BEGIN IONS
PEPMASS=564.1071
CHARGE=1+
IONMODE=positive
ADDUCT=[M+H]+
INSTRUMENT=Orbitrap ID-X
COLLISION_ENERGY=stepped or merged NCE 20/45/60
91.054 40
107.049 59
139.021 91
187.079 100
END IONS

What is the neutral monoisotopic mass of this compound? 563.1001. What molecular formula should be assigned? C25H20F7NO4S. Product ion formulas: 139.021 C7H7OS+, 91.054 C7H7+. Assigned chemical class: Biphenyls and derivatives. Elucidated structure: CCS(=O)(=O)c1ccc(CC(=O)Nc2ccc(-c3ccc(C(O)(C(F)(F)F)C(F)(F)F)cc3F)cc2)cc1.
